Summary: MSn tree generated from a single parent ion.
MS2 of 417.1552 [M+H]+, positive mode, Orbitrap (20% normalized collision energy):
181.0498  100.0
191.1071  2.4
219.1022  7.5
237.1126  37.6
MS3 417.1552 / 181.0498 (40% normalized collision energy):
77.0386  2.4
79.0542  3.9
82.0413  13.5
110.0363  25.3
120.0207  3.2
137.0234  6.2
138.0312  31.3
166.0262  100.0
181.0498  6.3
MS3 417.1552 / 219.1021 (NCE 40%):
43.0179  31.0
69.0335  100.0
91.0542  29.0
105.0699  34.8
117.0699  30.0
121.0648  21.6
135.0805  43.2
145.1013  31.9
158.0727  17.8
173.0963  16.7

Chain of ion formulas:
C22H25O8+, minus C13H16O4 gives C9H9O4+
C22H25O8+, minus C9H10O5 gives C13H15O3+
Formula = C22H24O8
Smiles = CC=CC1=CC2=C(CO1)C(=O)C(C)(O)C(OC(=O)c1c(O)cc(OC)c(O)c1C)C2
